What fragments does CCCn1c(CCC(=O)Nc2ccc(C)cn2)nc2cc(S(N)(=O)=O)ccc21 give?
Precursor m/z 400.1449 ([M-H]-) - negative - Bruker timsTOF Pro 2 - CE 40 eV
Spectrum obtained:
107.061 [78] <C6H7N2->
107.066 [15]
196.017 [29] <C7H6N3O2S->
211.029 [100]
222.034 [64] <C9H8N3O2S->
250.028 [46] <C10H8N3O3S->
264.080 [57] <C12H14N3O2S->
292.075 [62] <C13H14N3O3S->
292.081 [36]
313.073 [14]
358.100 [8] <C16H16N5O3S->
400.148 [30] <C19H22N5O3S->
